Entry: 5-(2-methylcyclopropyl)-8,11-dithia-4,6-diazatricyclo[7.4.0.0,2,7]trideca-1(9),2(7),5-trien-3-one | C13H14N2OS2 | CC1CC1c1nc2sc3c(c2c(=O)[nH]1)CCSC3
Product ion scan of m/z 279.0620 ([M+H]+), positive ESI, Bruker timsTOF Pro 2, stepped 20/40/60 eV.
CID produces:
279.0628 | 1000 (C13H15N2OS2+); 233.0746 | 153 (C12H13N2OS+); 198.0051 | 27; 179.9936 | 30; 152.9835 | 21; 152.0170 | 733; 136.0215 | 27; 125.0060 | 111; 124.0219 | 41; 97.0109 | 242; 82.0653 | 33
Ion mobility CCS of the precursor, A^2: 163.7
